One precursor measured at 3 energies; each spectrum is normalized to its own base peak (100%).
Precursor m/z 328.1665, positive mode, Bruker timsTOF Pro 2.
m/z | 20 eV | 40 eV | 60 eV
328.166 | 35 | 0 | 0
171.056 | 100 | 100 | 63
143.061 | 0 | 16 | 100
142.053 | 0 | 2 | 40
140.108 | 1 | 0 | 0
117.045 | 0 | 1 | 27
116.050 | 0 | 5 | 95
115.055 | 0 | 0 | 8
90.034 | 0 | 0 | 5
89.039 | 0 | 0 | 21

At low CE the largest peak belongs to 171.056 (C10H7N2O+); by high CE, 143.061 (C9H7N2+) is largest.
ADDUCT: [M+H]+
FRAGMENTS: 171.056 C10H7N2O+; 143.061 C9H7N2+; 142.053 C9H6N2+; 116.050 C8H6N+; 89.039 C7H5+
FORMULA: C18H21N3O3
SMILES: O=C(O)CCC1CCCN(C(=O)c2ccc(-n3cccn3)cc2)C1
